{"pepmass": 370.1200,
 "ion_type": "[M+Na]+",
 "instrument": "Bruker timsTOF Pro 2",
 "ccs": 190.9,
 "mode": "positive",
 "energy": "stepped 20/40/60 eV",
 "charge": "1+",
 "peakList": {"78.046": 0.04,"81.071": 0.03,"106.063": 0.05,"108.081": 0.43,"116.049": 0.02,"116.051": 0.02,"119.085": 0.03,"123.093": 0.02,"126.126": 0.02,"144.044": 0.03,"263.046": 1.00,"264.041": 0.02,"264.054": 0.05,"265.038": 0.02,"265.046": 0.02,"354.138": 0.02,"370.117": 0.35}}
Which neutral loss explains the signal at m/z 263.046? C7H9N. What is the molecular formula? C17H21N3O3S. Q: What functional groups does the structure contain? amide; aniline nitrogen; sulfonamide; benzene ring. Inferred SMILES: Cc1ccc(CNC(=O)c2cccc(N3CCCS3(=O)=O)c2)n1C.
